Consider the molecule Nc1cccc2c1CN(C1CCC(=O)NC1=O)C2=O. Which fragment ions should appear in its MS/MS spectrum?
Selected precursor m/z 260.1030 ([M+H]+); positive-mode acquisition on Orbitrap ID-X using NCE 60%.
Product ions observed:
84.0443 19
106.0650 71
120.0443 10
131.0602 11
149.0709 100
159.0917 21
187.0866 59
